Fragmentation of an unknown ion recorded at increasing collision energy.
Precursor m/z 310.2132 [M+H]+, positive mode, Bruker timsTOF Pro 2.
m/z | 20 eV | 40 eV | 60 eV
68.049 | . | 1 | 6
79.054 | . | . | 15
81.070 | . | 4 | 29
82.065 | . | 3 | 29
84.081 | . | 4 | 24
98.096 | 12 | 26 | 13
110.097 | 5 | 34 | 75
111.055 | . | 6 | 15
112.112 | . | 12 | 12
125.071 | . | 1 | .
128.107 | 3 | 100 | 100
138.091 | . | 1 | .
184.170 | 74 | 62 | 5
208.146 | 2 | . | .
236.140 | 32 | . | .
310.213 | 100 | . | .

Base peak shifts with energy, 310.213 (C16H28N3O3+) first, then 128.107 (C7H14NO+) at the top of the ramp.
FRAGMENTS: 236.140 C12H18N3O2+, 184.170 C11H22NO+, 128.107 C7H14NO+, 112.112 C7H14N+, 111.055 C5H7N2O+, 110.097 C7H12N+, 98.096 C6H12N+, 84.081 C5H10N+
FORMULA: C16H27N3O3
SMILES: Cc1cc(NC(=O)C(C)N2CCC(OCC(C)C)CC2)no1
